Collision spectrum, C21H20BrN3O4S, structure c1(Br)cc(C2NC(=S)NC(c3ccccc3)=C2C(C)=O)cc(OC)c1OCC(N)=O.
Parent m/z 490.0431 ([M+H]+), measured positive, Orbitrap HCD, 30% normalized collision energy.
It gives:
mz: [231.059, 357.013, 105.034, 291.002, 414.035, 77.017, 348.023, 172.076, 334.108]
intensity: [100, 50, 17, 9, 8, 7, 6, 5, 2]
